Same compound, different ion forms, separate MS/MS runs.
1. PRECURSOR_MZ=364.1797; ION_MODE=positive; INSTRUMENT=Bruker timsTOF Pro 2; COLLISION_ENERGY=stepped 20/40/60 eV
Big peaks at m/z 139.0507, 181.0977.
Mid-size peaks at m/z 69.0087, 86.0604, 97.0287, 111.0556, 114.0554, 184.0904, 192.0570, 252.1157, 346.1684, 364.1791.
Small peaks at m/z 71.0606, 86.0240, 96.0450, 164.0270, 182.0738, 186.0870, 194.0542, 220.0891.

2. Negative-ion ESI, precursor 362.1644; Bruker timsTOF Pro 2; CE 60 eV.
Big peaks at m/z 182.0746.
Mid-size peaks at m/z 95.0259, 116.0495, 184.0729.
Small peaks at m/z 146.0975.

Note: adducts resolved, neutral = 363.1724 from 364.1797 as [M+H]+, 363.1717 from 362.1644 as [M-H]-.
Question: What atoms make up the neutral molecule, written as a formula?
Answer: C19H26ClN3O2
Question: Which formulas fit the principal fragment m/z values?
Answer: from the [M-H]- precursor, 182.0746 C10H13ClN-; 146.0975 C10H12N-; 116.0495 C8H6N-; 95.0259 C4H3N2O-
Question: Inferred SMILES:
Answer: CCc1ccc(Cl)c(CC)c1NC(=O)CCCc1nc(C(C)C)no1
